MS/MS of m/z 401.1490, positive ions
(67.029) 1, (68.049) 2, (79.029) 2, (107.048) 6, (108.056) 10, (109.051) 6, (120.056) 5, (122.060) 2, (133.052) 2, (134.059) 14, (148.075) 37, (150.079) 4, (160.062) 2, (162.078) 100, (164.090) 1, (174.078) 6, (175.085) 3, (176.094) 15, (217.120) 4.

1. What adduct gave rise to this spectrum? [M+H]+
2. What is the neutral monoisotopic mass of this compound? 400.1415
3. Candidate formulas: C19H21ClN6O2 (+0.7 ppm), C17H20N8O2S (-3.2 ppm), C17H31ClFO3PS (+3.3 ppm), C12H23F2N6O5P (-4.6 ppm), C22H25FN2S2 (-6.5 ppm); 148 CHNOPSFCl formulas within 10 ppm
4. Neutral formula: C19H21ClN6O2
5. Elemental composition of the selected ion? C19H22ClN6O2+
6. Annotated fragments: 217.120 C10H13N6+, 176.094 C8H10N5+, 174.078 C8H8N5+, 162.078 C7H8N5+, 148.075 C9H10NO+, 134.059 C8H8NO+, 107.048 C7H7O+
7. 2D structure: Cc1cc(N2CCN(C(=O)COc3ccc(Cl)cc3C)CC2)n2ncnc2n1
8. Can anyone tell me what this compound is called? 2-(4-chloro-2-methylphenoxy)-1-(4-{5-methyl-[1,2,4]triazolo[1,5-a]pyrimidin-7-yl}piperazin-1-yl)ethan-1-one
9. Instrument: Bruker timsTOF Pro 2
10. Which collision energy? 60 eV
11. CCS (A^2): 179.2
